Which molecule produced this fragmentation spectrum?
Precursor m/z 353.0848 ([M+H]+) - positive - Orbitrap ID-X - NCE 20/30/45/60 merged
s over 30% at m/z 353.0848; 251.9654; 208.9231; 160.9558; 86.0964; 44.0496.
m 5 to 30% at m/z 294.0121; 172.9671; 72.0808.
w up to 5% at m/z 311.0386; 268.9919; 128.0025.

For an [M+H]+ ion, the uncharged species has mass 353.0848 - 1.0073 = 352.0775 Da.
Note: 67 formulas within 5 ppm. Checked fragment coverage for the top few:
C13H22ClN2O3PS -0.6 ppm, 100%
C14H22Cl2N2O2S -1.1 ppm, 100%
C8H19F2N4O5PS -1.9 ppm, 100%
Candidate C14H22Cl2N2O2S preferred (-1.1 ppm, RDBE 4); candidates such as C13H22ClN2O3PS achieve the same coverage only with more heteroatom kinds.
Main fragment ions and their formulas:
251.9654 C8H8Cl2NO2S+, loss of C6H15N
208.9231 C6H3Cl2O2S+, loss of C8H20N2
86.0964 C5H12N+, loss of C9H11Cl2NO2S
72.0808 C4H10N+, loss of C10H13Cl2NO2S
44.0496 C2H6N+, loss of C12H17Cl2NO2S
Proposed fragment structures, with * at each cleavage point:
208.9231 *S(=O)(=O)c1ccc(Cl)cc1Cl
86.0964 *CCNC(C)C
72.0808 *CNC(C)C
All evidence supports C14H22Cl2N2O2S with the connectivity CC(C)NCCN(C(C)C)S(=O)(=O)c1ccc(Cl)cc1Cl.
